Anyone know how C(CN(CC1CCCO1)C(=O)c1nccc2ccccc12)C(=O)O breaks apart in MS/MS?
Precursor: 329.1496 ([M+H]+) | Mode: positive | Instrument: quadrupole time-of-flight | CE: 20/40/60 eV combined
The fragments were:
Product m/z:
101.039; 128.050; 239.118; 257.128; 329.150
int:
6; 100; 9; 7; 61
assignment:
-; C9H6N+; C15H15N2O+; C15H17N2O2+; C18H21N2O4+
CCS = 173.1
